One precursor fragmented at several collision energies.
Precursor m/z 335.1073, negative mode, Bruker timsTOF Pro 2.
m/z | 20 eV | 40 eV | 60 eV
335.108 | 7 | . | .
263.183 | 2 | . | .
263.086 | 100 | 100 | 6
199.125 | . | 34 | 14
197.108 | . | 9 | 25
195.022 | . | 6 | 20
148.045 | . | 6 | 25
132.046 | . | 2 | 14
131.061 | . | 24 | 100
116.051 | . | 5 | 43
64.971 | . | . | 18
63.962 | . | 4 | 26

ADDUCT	[M-H]-
FRAGMENTS	263.086 C13H15N2O2S-, 148.045 C5H10NO2S-, 116.051 C8H6N-, 64.971 HO2S-, 63.962 O2S-
FORMULA	C16H20N2O4S
SMILES	N#CCc1cccc(S(=O)(=O)N(CCC(=O)O)C2CCCC2)c1
NAME	3-[N-cyclopentyl-3-(cyanomethyl)benzenesulfonamido]propanoic acid
